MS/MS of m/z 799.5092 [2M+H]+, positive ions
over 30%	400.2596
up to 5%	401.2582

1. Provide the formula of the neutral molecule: C23H33N3O3
2. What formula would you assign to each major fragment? 400.2596 C23H34N3O3+
3. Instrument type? Bruker timsTOF Pro 2
4. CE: 20 eV
5. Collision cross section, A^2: 285.5
